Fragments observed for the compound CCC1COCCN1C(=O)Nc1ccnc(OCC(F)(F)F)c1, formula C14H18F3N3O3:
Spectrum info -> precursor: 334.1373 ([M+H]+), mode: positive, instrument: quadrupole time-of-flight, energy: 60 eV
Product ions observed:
Product m/z & rel. int. & annotation \\
119.025 & 100 &  \\
199.032 & 37 &  \\
108.033 & 24 &  \\
91.030 & 21 &  \\
219.039 & 20 & C8H6F3N2O2+ \\
136.028 & 17 &  \\
137.035 & 8 & C6H5N2O2+ \\
76.019 & 6 &  \\
Collision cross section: 177.9
